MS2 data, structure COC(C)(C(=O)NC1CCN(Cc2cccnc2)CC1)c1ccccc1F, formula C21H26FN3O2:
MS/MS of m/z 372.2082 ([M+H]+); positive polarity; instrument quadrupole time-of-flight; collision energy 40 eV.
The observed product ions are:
strong (>30%): 82.0660 94.0657 175.1235 92.0501 173.1079
medium (5-30%): 147.0923 121.0453 153.0717 106.0657 166.0671 80.0505 121.0764
weak (<5%): 186.0914 138.0717 228.1260 232.1135
Ion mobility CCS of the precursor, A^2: 183.2
